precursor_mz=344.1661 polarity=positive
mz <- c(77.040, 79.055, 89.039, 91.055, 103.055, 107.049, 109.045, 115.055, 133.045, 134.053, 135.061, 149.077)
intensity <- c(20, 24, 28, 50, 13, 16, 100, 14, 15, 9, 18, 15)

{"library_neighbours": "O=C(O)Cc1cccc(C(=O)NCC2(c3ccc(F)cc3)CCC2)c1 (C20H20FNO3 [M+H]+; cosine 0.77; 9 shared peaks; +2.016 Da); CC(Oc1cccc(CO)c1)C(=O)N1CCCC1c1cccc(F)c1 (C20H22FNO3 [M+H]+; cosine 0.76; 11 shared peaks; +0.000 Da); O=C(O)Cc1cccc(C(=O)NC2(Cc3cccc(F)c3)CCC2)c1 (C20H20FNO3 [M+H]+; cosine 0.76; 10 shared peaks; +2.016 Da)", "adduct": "[M+H]+", "candidate_formulas": "C13H28ClFN3O2P (-1.0 ppm), C20H22FNO3 (+1.3 ppm), C17H27Cl2N3 (+1.8 ppm); 48 CHNOPSFCl formulas within 10 ppm", "formula": "C20H22FNO3", "precursor_ion": "C20H23FNO3+", "smiles": "CC(Oc1cccc(CO)c1)C(=O)N1CC(Cc2ccccc2F)C1", "instrument": "Bruker timsTOF Pro 2", "collision_energy": "60 eV", "ccs": "182.5"}
